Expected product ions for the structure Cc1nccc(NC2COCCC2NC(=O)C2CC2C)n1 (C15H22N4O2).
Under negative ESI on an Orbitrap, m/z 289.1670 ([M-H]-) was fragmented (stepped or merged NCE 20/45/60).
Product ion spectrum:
<peaks>
289.1669 → 1.000 C15H21N4O2-
207.1249 → 0.097 C10H15N4O-
160.0877 → 0.064 C9H10N3-
138.0922 → 0.029 C8H12NO-
134.0720 → 0.059 C7H8N3-
124.0765 → 0.077 C7H10NO-
108.0564 → 0.257 C5H6N3-
107.0611 → 0.035 C6H7N2-
98.0608 → 0.111 C5H8NO-
97.0655 → 0.026 C6H9O-
81.0341 → 0.031 C5H5O-
41.9981 → 0.054 CNO-
</peaks>
